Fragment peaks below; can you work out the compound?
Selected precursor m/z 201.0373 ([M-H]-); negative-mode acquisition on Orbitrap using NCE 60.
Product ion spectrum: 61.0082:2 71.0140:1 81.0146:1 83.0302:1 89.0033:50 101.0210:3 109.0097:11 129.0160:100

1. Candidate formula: C9H8F2O3
2. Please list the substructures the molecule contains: carboxylic acid; benzene ring; aryl fluoride
3. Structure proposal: CC(Oc1ccc(F)c(F)c1)C(=O)O
4. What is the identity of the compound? 2-(3,4-difluorophenoxy)propanoic acid
